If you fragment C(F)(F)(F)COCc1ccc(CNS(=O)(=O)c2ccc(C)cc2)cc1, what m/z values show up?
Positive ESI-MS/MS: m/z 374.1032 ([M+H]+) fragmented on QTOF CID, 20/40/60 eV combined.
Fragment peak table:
mz:
77.0392 91.0539 103.0558 105.0700 119.0493 120.0577 123.0617 203.0681
RelativeIntensity:
3 10 6 5 24 3 4 100
